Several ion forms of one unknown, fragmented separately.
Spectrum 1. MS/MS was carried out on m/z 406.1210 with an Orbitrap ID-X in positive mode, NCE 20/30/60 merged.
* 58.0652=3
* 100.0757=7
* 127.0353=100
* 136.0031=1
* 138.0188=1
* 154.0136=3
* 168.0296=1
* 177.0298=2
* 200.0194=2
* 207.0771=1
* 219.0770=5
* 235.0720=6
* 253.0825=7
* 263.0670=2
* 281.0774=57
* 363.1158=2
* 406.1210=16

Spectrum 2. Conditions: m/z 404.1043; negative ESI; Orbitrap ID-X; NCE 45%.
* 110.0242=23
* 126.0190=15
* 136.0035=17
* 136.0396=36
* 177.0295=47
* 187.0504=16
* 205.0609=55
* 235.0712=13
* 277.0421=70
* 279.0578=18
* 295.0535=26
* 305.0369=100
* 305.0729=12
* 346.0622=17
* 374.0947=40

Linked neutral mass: 405.1137 from 406.1210 as [M+H]+; 405.1116 from 404.1043 as [M-H]-
- Deduce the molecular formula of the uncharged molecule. C19H17F2N3O5
- Fragmentation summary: from the [M-H]- precursor, 374.0947 C18H14F2N3O4-, 205.0609 C10H9N2O3-, 177.0295 C8H5N2O3-, 136.0396 C7H6NO2-, 110.0242 C5H4NO2-
- Which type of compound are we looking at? Pyridines and derivatives / Pyridinecarboxylic acids and derivatives
- Deduced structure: c1(F)cc(F)ccc1CNC(=O)c1cn2c(c(O)c1=O)C(=O)N1C(C)COC1C2
- Structure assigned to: Cabotegravir
